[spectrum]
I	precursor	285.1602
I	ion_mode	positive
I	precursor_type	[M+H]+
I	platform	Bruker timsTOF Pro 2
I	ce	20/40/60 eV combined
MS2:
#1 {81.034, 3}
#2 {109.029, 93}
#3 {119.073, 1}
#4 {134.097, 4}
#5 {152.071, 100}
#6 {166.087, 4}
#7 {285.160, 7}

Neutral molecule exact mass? 284.1525. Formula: C17H20N2O2. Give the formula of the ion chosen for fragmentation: C17H21N2O2+. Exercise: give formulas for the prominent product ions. 166.087 C9H12NO2+; 152.071 C8H10NO2+; 134.097 C9H12N+; 109.029 C6H5O2+. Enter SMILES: Cc1ccoc1C(=O)N1CCN(C)CC1c1ccccc1.
